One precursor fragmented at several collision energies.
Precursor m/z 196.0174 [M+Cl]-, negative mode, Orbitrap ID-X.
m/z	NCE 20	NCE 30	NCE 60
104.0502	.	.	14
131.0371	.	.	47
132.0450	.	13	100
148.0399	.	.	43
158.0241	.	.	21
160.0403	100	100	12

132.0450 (C8H6NO-) becomes the base peak at high energy, while 160.0403 (C9H6NO2-) holds that role at low energy.
fragments	160.0403 C9H6NO2-, 132.0450 C8H6NO-, 131.0371 C8H5NO-, 104.0502 C7H6N-
formula	C9H7NO2
smiles	O=Cc1c[nH]c2cccc(O)c12
name	4-hydroxy-1H-indole-3-carbaldehyde
reported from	Arabidopsis thaliana
